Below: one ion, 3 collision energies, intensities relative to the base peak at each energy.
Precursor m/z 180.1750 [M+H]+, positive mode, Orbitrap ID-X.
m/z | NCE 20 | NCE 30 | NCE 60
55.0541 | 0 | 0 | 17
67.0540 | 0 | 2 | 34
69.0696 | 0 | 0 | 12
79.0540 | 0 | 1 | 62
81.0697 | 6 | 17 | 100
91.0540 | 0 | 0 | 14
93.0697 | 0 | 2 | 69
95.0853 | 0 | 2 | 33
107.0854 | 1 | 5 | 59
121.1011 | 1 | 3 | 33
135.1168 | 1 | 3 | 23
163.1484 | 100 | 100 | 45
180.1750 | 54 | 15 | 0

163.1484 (C12H19+) is most intense at low collision energy but is overtaken by 81.0697 (C6H9+) at high collision energy.
Q: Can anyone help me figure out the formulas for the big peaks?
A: 163.1484 C12H19+; 135.1168 C10H15+; 121.1011 C9H13+; 107.0854 C8H11+; 95.0853 C7H11+; 93.0697 C7H9+; 81.0697 C6H9+; 79.0540 C6H7+
Q: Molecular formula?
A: C12H21N
Q: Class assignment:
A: Organic nitrogen compounds > Organonitrogen compounds > Amines
Q: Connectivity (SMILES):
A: CC(N)C12CC3CC(CC(C3)C1)C2
Q: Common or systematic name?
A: rimantadine
